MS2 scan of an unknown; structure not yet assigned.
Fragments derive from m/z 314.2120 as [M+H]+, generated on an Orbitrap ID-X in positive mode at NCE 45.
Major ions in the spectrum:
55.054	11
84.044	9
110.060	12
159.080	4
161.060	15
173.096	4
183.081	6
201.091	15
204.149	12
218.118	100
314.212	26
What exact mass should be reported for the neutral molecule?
313.2042
Best-matching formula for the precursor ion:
C20H28NO2+
MS2 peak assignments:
218.118 C13H16NO2+, 201.091 C13H13O2+, 161.060 C10H9O2+
Suggest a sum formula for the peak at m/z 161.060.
C10H9O2+
How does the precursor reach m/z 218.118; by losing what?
C7H12
Give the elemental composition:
C20H27NO2
Ring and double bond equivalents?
8
Substructure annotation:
ketone, methoxy, benzene ring
Enter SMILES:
COc1ccc(C2CC(=O)C=C(NC3CCCCCC3)C2)cc1
